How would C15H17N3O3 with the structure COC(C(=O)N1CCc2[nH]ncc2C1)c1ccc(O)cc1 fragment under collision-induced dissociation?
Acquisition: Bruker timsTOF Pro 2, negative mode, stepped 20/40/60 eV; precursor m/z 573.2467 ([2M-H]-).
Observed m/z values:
- S (above 30% of base peak): 120.0568 [C6H6N3-],133.0295 [C8H5O2-],254.0939 [C14H12N3O2-],286.1204 [C15H16N3O3-]
- M (5-30%): 105.0353 [C7H5O-]
CCS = 229.2
